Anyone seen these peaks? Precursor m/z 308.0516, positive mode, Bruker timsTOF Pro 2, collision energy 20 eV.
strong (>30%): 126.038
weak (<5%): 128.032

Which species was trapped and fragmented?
[M+H]+
Mass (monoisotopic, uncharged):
307.0449
Neutral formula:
C13H13N3O2S2
Which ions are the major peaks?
126.038 C6H8NS+
Structure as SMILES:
CC(C)(NS(=O)(=O)c1ccccc1C#N)c1nccs1
